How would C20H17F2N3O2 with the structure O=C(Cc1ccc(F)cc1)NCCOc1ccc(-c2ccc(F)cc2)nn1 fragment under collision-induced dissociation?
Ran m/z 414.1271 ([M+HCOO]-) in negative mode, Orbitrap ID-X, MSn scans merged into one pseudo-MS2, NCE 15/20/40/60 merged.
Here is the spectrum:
strong (>30%): 41.0030 44.9976 189.0460
